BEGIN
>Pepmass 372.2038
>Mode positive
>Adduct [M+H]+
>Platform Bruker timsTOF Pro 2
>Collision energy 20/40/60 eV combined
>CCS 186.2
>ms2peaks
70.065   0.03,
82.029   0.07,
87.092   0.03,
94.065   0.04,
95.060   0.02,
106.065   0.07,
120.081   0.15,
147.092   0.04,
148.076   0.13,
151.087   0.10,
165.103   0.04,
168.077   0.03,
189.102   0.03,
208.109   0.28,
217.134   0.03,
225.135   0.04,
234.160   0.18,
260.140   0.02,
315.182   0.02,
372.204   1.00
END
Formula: C19H25N5O3
Smiles: C(=O)(CCc1cncc(C)c1)NC1CCN(c2cc(=O)n(C)c(=O)n2C)C1
